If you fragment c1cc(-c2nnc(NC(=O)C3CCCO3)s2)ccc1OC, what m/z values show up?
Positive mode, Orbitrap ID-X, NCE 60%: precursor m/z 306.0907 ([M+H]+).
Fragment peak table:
41.039:140[C3H5+] 43.029:171 43.054:161[C3H7+] 47.990:88 71.049:999[C4H7O+] 75.001:859 133.052:986 134.060:834 139.021:54 149.071:226 151.009:64 165.036:75 166.032:600 193.031:110 208.054:902[C9H10N3OS+] 234.034:63[C10H8N3O2S+]
